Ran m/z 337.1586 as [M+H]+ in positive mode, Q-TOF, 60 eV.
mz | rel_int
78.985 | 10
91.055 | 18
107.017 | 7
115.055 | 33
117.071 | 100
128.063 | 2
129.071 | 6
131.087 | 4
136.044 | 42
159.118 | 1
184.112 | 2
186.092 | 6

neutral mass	336.1508
formula	C17H24N2O3S
fragments	186.092 C12H12NO+; 136.044 C4H10NO2S+; 129.071 C10H9+; 117.071 C9H9+; 115.055 C9H7+; 107.017 C3H7O2S+; 91.055 C7H7+; 78.985 CH3O2S+
groups	sulfone, urea, benzene ring
smiles	CC1(CNC(=O)N2CCS(=O)(=O)CC2)CCCc2ccccc21
